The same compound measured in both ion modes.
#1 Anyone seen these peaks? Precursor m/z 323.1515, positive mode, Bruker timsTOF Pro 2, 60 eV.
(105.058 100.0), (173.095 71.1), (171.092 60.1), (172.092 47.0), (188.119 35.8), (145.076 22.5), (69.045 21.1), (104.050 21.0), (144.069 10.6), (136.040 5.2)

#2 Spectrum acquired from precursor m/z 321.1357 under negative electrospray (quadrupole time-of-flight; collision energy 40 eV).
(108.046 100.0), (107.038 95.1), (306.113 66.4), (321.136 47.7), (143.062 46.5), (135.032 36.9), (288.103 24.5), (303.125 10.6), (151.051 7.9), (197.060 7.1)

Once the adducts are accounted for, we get 322.1442 from 323.1515 as [M+H]+, 322.1430 from 321.1357 as [M-H]-.
1. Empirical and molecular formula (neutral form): C18H18N4O2
2. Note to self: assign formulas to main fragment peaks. from the [M+H]+ precursor, 188.119 C11H14N3+, 171.092 C11H11N2+, 145.076 C9H9N2+, 144.069 C9H8N2+, 69.045 C3H5N2+
3. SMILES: Cc1ccc(C(=O)NC(C)c2ccc(-n3ccnc3)cc2)c(=O)[nH]1
4. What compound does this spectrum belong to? N-{1-[4-(1H-imidazol-1-yl)phenyl]ethyl}-6-methyl-2-oxo-1,2-dihydropyridine-3-carboxamide
